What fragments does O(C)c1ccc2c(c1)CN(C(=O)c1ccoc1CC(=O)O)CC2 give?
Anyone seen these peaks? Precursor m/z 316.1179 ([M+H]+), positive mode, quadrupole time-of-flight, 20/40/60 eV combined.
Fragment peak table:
109.029 100 C6H5O2+
125.024 13 C6H5O3+
135.008 3 C7H3O3+
135.081 4 C9H11O+
164.107 13 C10H14NO+
270.113 16 C16H16NO3+
298.108 32 C17H16NO4+
316.119 17 C17H18NO5+
